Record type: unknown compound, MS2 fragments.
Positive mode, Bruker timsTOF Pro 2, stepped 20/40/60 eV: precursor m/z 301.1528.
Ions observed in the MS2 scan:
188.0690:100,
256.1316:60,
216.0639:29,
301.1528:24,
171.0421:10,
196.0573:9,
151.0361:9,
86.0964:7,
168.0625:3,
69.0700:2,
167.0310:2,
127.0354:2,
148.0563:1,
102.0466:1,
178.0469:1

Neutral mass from [M+H]+: 301.1528 - 1.0073 = 300.1455 Da.
30 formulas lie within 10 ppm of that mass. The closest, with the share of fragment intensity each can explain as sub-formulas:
C10H25FN4OS2 +0.5 ppm, 98%
C15H19F3N2O +1.9 ppm, 100%
C9H21FN4O6 +3.4 ppm, 98%
Formula C15H19F3N2O matches the most product ion signal (+1.9 ppm, 6 rings plus double bonds).
Going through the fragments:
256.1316 C14H17F3N+, loss of formamide (or NH3 + CO) (CH3NO)
216.0639 C10H9F3NO+, loss of C5H11N
196.0573 C10H8F2NO+, loss of C5H12FN
188.0690 C9H9F3N+, loss of C6H11NO
171.0421 C9H6F3+, loss of C6H14N2O
Possible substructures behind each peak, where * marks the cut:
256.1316 *C(C)(NCC1CCC1)c1cccc(C(F)(F)F)c1
216.0639 *C(C)(C(N)=O)c1cccc(C(F)(F)F)c1
188.0690 *NC(*)(C)c1cccc(C(F)(F)F)c1
171.0421 *C(*)(C)c1cccc(C(F)(F)F)c1
It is 2-[(cyclobutylmethyl)amino]-2-[3-(trifluoromethyl)phenyl]propanamide, C15H19F3N2O; SMILES string CC(NCC1CCC1)(C(N)=O)c1cccc(C(F)(F)F)c1.
